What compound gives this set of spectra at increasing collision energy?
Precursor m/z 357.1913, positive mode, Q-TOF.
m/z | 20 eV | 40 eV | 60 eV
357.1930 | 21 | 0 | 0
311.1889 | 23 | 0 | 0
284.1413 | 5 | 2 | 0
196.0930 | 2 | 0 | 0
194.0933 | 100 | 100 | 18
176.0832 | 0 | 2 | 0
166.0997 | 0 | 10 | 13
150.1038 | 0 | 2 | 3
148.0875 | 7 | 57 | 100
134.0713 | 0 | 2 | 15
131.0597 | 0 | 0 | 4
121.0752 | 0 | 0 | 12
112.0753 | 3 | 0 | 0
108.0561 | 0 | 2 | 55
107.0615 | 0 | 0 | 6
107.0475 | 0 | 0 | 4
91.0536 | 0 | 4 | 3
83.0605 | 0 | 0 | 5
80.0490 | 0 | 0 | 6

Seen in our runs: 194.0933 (C9H12N3O2+) tops the low-energy scan, 148.0875 (C8H10N3+) tops the high-energy scan.
What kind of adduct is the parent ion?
[M+H]+
Which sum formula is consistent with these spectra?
C19H24N4O3
Any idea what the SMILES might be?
CCN(Cc1ccccc1)C(=O)C1CCC(C(=O)O)N1c1cnn(C)c1
